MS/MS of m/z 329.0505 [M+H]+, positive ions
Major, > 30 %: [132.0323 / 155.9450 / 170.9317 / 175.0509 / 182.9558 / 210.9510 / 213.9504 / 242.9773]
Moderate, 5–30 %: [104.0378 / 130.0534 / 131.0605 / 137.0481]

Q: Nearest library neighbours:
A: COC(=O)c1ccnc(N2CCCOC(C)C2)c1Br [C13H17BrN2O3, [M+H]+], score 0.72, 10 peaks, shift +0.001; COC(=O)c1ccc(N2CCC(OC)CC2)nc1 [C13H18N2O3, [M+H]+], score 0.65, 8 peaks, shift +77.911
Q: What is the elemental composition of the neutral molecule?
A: C13H17BrN2O3
Q: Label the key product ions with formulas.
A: 242.9773 C8H8BrN2O2+; 210.9510 C7H4BrN2O+; 155.9450 C5H3BrN+
Q: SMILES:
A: COC(=O)c1ccnc(N2CCC(OC)CC2)c1Br
Q: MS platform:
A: Bruker timsTOF Pro 2
Q: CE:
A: 60 eV
Q: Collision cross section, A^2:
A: 160.9
